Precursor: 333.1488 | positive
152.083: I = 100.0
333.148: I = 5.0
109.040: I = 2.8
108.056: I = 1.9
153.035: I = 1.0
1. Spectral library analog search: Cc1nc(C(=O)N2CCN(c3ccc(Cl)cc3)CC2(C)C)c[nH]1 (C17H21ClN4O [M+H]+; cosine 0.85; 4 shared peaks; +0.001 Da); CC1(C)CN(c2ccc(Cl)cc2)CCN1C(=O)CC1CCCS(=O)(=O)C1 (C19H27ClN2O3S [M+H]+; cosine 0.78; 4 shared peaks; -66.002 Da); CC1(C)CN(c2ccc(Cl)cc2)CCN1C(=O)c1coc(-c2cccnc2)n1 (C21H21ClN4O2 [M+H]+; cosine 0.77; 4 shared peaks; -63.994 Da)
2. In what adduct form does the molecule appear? [M+H]+
3. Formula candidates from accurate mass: C22H20O3 (+0.8 ppm), C17H21ClN4O (+3.4 ppm), C12H27ClFN2O3P (-5.0 ppm), C11H22F2N2O7 (+6.1 ppm), C13H25N4O2PS (-6.2 ppm); 56 CHNOPSFCl formulas within 10 ppm
4. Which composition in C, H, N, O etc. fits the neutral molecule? C17H21ClN4O
5. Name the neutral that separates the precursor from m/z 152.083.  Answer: C10H12ClN
6. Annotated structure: Cc1cc(C(=O)N2CCN(c3ccc(Cl)cc3)CC2(C)C)[nH]n1
7. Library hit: 4-(4-chlorophenyl)-2,2-dimethyl-1-(3-methyl-1H-pyrazole-5-carbonyl)piperazine
8. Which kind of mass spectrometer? Bruker timsTOF Pro 2
9. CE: 20 eV
10. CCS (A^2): 182.6
